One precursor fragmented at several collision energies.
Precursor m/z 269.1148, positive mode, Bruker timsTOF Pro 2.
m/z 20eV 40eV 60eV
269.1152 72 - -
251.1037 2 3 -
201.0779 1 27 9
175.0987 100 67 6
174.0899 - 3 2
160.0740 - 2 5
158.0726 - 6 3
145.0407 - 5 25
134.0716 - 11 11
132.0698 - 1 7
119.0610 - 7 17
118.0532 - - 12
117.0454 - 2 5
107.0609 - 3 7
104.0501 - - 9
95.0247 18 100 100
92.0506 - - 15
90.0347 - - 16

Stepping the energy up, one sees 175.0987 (C9H11N4+) lose its lead to 95.0247 (C4H3N2O+).
Question: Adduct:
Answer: [M+H]+
Question: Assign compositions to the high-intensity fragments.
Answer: 201.0779 C10H9N4O+; 175.0987 C9H11N4+; 95.0247 C4H3N2O+; 92.0506 C6H6N+; 90.0347 C6H4N+
Question: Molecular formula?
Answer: C13H12N6O
Question: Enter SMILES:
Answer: Cn1cnc(-c2ccc(NC(=O)c3cc[nH]n3)cc2)n1
Question: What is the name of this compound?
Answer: N-[4-(1-methyl-1H-1,2,4-triazol-3-yl)phenyl]-1H-pyrazole-3-carboxamide
